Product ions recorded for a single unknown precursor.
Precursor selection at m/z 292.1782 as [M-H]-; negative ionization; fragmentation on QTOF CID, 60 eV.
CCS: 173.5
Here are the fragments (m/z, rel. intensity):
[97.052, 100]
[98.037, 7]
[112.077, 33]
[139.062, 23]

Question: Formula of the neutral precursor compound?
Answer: C14H23N5O2
Question: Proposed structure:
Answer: CCn1cnnc1CNC(=O)CCNC(=O)C1CCCC1
